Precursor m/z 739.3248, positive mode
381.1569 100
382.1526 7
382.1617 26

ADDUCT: [2M+Na]+
NEUTRAL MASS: 358.1681
FORMULA: C23H22N2O2
FRAGMENTS: 381.1569 C23H22N2NaO2+
INSTRUMENT: Bruker timsTOF Pro 2
COLLISION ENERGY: 40 eV
CCS: 280.3
